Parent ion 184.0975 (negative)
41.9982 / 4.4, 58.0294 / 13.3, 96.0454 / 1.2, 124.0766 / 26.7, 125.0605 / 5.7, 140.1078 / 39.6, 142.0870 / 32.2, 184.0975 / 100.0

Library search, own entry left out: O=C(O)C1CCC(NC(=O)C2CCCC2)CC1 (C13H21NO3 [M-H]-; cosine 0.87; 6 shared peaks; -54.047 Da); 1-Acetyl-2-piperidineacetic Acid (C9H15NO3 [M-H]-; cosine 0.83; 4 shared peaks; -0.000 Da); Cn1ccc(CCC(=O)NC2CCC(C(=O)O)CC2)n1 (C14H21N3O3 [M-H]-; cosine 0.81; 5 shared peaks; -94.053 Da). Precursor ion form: [M-H]-. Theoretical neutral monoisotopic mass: 185.1052. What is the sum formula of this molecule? C9H15NO3. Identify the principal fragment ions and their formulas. 142.0870 C7H12NO2-; 140.1078 C8H14NO-; 125.0605 C7H9O2-; 124.0766 C7H10NO-; 58.0294 C2H4NO-. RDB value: 3. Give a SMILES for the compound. CC(=O)NC1CCC(C(=O)O)CC1. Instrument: Orbitrap ID-X, MSn scans merged into one pseudo-MS2. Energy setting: merged NCE 20/30/40/60.
